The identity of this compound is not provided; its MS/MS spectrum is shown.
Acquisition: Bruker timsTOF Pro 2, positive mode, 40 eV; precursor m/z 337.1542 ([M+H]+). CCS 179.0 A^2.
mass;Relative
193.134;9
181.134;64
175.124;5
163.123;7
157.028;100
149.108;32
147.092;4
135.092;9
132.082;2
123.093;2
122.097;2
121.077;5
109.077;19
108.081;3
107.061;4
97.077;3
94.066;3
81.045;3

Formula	C15H21ClN6O
Smiles	CCn1cc(C2OCCCC2CNc2ncnc(N)c2Cl)cn1
